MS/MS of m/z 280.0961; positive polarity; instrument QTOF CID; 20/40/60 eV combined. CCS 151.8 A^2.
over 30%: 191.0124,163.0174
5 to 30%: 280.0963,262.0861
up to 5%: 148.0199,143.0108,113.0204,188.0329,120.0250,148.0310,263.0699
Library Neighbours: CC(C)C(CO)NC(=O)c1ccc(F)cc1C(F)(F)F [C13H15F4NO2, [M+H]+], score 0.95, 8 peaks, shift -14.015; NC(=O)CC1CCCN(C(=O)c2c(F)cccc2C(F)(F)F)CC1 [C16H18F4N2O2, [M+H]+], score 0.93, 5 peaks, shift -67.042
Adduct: [M+H]+
Neutral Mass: 279.0882
Formula: C12H13F4NO2
Fragments: 262.0861 C12H12F4NO+; 191.0124 C8H3F4O+; 143.0108 C7H2F3+
Smiles: CCC(CO)NC(=O)c1ccc(F)cc1C(F)(F)F
